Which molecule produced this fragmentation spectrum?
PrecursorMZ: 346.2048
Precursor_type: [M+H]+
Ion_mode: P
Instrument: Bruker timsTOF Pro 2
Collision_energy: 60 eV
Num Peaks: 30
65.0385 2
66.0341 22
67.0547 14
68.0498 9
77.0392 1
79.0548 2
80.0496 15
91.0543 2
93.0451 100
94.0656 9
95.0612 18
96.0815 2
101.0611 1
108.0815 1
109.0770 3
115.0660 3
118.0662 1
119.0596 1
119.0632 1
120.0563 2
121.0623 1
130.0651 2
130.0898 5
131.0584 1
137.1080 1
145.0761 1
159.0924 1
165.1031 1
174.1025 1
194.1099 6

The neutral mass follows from [M+H]+ as 346.2048 - 1.0073 = 345.1975 Da.
Accurate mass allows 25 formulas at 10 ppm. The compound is C18H24FN5O (+3.0 ppm, 9 rings plus double bonds).
Can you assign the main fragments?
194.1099 C10H13FN3+, loss of C8H12N2O
130.0898 C6H11FN2+, loss of C12H14N3O
94.0656 C6H8N+, loss of C12H17FN4O
93.0451 C5H5N2+, loss of C13H20FN3O
80.0496 C5H6N+, loss of C13H19FN4O
68.0498 C4H6N+, loss of C14H19FN4O
67.0547 C5H7+, loss of C13H18FN5O
66.0341 C4H4N+, loss of C14H21FN4O
Matched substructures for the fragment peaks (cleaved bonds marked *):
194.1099 *CC1CC(F)CN1Cc1cncnc1
130.0898 *N(C)CC1CC(F)CN1*
94.0656 *C1(C#N)CCCC1
93.0451 *Cc1cncnc1
All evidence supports C18H24FN5O with the connectivity CN(CC1CC(F)CN1Cc1cncnc1)C(=O)C1(C#N)CCCC1.
